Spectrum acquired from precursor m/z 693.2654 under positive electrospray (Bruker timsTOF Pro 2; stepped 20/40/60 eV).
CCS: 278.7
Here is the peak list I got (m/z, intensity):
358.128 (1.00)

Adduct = [2M+Na]+
Formula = C18H17N5O2
Fragments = 358.128 C18H17N5NaO2+
